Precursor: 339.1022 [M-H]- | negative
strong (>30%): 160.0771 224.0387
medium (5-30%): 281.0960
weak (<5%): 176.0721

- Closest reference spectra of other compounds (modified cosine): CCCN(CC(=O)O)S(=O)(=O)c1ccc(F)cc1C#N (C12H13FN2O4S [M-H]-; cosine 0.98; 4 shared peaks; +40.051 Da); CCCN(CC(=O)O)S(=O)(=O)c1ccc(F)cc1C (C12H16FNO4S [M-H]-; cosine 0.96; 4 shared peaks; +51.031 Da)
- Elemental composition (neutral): C15H20N2O5S
- Annotated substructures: carboxylic acid, lactam, sulfonamide, benzene ring
- Any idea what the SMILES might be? CCCN(CC(=O)O)S(=O)(=O)c1ccc2c(c1)CCCC(=O)N2
- Instrument: Bruker timsTOF Pro 2
- CE: 40 eV
- Collision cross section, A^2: 174.2
